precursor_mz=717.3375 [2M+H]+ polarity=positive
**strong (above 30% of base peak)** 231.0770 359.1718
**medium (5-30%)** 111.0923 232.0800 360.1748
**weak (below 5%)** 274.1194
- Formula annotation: C18H22N4O4
- Assign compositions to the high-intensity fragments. 359.1718 C18H23N4O4+, 231.0770 C12H11N2O3+, 111.0923 C6H11N2+
- Enter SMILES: CCc1nc(COc2ccc(C(=O)N3CCNC(=O)CC3C)cc2)no1
- MS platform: Bruker timsTOF Pro 2
- CE: stepped 20/40/60 eV
- Collision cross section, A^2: 251.5
